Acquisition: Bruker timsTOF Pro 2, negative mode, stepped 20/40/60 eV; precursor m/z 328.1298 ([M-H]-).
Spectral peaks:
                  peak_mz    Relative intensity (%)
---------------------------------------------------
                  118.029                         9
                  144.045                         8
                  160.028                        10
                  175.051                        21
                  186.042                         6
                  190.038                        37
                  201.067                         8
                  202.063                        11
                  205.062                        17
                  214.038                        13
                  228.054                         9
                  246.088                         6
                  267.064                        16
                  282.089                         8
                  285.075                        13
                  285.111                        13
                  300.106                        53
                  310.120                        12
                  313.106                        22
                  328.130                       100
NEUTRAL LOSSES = CH3 (a methyl radical) to 313.106
FORMULA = C17H19N3O4
SMILES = CNC(=O)c1cc(OC)ccc1NC(=O)c1coc(C2CCC2)n1
NAME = 2-cyclobutyl-N-[4-methoxy-2-(methylcarbamoyl)phenyl]-1,3-oxazole-4-carboxamide
